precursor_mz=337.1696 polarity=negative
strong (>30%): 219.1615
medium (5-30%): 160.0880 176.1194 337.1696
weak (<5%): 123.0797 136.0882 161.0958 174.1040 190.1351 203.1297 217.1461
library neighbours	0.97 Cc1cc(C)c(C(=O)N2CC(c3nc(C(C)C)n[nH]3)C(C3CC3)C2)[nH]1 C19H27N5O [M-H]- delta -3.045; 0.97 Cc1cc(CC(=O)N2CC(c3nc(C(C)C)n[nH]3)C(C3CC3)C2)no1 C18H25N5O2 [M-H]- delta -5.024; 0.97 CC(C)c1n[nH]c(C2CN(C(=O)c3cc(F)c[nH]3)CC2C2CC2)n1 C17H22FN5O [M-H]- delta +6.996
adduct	[M-H]-
formula	C16H26N4O2S
fragments	219.1615 C12H19N4-, 176.1194 C10H14N3-, 160.0880 C9H10N3-
smiles	C=CCCS(=O)(=O)N1CC(c2nc(C(C)C)n[nH]2)C(C2CC2)C1
instrument	Bruker timsTOF Pro 2
collision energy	20/40/60 eV combined
ccs	191.3
